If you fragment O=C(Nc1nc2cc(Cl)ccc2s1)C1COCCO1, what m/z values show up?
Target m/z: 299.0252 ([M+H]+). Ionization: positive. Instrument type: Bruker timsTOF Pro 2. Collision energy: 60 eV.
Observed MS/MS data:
- 87.0447 | 14 = C4H7O2+
- 96.0040 | 8
- 98.9999 | 6
- 108.0032 | 9
- 122.0064 | 14
- 123.0142 | 23
- 142.9720 | 13
- 150.0250 | 100 = C7H6N2S+
- 157.9831 | 21
- 169.9832 | 6 = C7H5ClNS+
- 183.9623 | 8
- 184.9941 | 45 = C7H6ClN2S+
